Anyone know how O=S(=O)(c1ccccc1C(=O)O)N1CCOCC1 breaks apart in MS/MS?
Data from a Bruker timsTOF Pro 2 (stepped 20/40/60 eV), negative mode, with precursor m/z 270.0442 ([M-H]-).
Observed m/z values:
<peaks>
63.9648   0.071
77.0394   0.153 (C6H5-)
93.0351   1.000 (C6H5O-)
116.0495   0.031
118.0298   0.029
141.0009   0.391 (C6H5O2S-)
141.0058   0.119
150.0228   0.025 (C4H8NO3S-)
156.9971   0.342 (C6H5O3S-)
162.0931   0.022
182.0291   0.904 (C8H8NO2S-)
</peaks>
